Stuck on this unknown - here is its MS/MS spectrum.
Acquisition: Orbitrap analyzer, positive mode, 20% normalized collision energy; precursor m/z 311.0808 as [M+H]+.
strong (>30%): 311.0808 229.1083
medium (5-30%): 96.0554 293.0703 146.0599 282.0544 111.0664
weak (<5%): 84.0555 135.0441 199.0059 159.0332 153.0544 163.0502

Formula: C12H14N4O4S
Common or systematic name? 2-methyl-4-{[(4-methyl-4H-1,2,4-triazol-3-yl)methyl]sulfamoyl}benzoic acid
In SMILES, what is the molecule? Cc1cc(S(=O)(=O)NCc2nncn2C)ccc1C(=O)O
